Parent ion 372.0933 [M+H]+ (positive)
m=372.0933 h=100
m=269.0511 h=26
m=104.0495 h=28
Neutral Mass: 371.0857
Candidate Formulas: C12H17F3N3O5P (+0.6 ppm), C17H11F6N3 (+0.8 ppm), C12H18FNO11 (-1.0 ppm); 65 CHNOPSFCl formulas within 5 ppm
Formula: C17H11F6N3
Precursor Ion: C17H12F6N3+
Class: Organoheterocyclic compounds > Triazines > 1,3,5-triazines
Smiles: FC(F)(F)C1(C(F)(F)F)N=C(c2ccccc2)NC(c2ccccc2)=N1
Instrument: Orbitrap ID-X
Collision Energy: 20% (normalized)
